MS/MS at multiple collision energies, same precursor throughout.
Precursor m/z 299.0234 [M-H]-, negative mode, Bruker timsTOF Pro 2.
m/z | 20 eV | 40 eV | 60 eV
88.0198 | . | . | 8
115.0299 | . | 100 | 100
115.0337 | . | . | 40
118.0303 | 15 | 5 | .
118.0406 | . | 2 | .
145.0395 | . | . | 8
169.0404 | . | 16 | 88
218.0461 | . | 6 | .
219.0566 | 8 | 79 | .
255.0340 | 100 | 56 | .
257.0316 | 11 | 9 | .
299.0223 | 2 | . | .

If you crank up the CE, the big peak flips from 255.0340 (C14H8ClN2O-) to 115.0299 (C7H3N2-).
{"formula": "C15H9ClN2O3", "smiles": "O=C(O)c1ccccc1-c1nc(-c2ccc(Cl)cc2)no1"}
